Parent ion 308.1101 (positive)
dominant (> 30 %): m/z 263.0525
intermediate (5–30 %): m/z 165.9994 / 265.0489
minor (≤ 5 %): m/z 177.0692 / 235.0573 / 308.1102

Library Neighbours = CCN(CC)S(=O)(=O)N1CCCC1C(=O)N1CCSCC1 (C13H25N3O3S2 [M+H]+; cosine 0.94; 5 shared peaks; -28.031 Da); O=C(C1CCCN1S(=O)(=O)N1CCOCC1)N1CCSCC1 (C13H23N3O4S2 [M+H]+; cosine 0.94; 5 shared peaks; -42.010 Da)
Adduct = [M+H]+
Formula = C11H21N3O3S2
Fragments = 263.0525 C9H15N2O3S2+; 235.0573 C8H15N2O2S2+; 177.0692 C6H13N2O2S+
Name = N,N-dimethyl-2-(thiomorpholine-4-carbonyl)pyrrolidine-1-sulfonamide
Smiles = C1CN(C(=O)C2CCCN2S(=O)(=O)N(C)C)CCS1
Instrument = Bruker timsTOF Pro 2
Collision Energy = 20 eV
Ccs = 163.2
